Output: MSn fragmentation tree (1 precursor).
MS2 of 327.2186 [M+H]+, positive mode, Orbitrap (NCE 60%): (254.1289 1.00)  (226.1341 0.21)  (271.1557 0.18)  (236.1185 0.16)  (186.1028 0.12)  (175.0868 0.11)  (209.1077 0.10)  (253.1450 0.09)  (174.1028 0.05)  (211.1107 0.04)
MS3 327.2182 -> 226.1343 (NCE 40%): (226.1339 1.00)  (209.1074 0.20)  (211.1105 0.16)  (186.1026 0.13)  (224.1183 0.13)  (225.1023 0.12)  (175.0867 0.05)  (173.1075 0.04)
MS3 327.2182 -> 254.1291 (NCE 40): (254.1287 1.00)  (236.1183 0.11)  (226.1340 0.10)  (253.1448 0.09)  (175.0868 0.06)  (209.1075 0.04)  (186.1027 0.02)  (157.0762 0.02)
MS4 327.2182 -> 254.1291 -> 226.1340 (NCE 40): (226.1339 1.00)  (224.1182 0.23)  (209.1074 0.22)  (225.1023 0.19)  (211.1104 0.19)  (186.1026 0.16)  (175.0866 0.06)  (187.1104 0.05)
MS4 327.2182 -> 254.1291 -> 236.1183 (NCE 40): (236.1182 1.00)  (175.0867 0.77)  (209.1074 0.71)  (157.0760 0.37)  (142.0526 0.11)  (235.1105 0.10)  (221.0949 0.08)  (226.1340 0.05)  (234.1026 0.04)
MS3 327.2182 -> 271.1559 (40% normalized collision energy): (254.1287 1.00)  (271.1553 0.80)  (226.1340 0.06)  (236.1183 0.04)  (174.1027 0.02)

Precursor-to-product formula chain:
C19H27N4O+ -(C5H11NO)-> C14H16N3+
C19H27N4O+ -(C4H11N)-> C15H16N3O+ -(CO)-> C14H16N3+
C19H27N4O+ -(C4H11N)-> C15H16N3O+ -(H2O)-> C15H14N3+
C19H27N4O+ -(C4H8)-> C15H19N4O+
Anyone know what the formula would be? C19H26N4O. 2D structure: Cc1cc(C)c2ccc(N3CCC(C(=O)NC(C)(C)C)C3)nc2n1.
